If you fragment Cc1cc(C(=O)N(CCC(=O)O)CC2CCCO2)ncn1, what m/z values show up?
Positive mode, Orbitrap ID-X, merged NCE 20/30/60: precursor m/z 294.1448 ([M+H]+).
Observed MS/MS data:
MZ = [55.0178, 57.0698, 66.0336, 67.0542, 85.0648, 93.0446, 96.0808, 138.0663, 150.0664, 156.1021, 192.0770, 204.1134, 222.1242, 234.1243, 276.1348, 294.1453];
h = [22, 14, 21, 33, 71, 47, 13, 21, 17, 15, 19, 22, 25, 19, 20, 100];
annotation = ["C3H3O+", "C4H9+", "C4H4N+", "C5H7+", "C5H9O+", "C5H5N2+", "C6H10N+", "C6H8N3O+", "C7H8N3O+", "C8H14NO2+", "C9H10N3O2+", "C11H14N3O+", "C11H16N3O2+", "C12H16N3O2+", "C14H18N3O3+", "C14H20N3O4+"]
